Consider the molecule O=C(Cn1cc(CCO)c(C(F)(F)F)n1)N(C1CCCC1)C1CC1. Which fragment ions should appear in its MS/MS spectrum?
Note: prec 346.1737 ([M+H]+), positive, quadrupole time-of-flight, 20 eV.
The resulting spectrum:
278.111 100
260.101 40
346.174 28
238.099 9
193.059 9
218.093 7
258.105 5
